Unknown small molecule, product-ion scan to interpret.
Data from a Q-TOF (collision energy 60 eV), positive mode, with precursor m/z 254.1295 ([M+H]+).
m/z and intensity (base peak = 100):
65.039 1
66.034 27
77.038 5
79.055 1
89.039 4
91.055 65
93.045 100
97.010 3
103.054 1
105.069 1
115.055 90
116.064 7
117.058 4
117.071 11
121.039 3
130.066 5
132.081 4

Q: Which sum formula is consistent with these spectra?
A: C15H15N3O
Q: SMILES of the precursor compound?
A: Cc1cnc(C(=O)N2CCc3ccccc3C2)cn1
